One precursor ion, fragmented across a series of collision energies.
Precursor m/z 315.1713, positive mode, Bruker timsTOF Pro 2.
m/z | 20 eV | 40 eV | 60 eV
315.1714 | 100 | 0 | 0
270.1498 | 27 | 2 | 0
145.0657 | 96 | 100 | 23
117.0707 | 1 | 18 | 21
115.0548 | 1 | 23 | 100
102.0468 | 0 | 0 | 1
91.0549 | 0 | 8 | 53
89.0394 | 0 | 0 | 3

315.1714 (C18H23N2O3+) is most intense at low collision energy but is overtaken by 115.0548 (C9H7+) at high collision energy.
Q: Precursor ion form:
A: [M+H]+
Q: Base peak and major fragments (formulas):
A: 270.1498 C17H20NO2+; 145.0657 C10H9O+; 117.0707 C9H9+; 115.0548 C9H7+; 91.0549 C7H7+
Q: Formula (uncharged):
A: C18H22N2O3
Q: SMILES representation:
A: NC(=O)C12CCOCC1CN(C(=O)c1cccc(C3CC3)c1)C2
